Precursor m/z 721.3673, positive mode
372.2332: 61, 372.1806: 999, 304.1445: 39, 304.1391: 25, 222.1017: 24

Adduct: [2M+Na]+. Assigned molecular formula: C20H23N5O. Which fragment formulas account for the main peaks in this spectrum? 372.1806 C20H23N5NaO+. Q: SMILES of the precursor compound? Cc1cc(C)n(C(C)C(=O)N2CC(n3cccn3)Cc3ccccc32)n1. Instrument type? Bruker timsTOF Pro 2. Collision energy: 60 eV. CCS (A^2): 259.9.
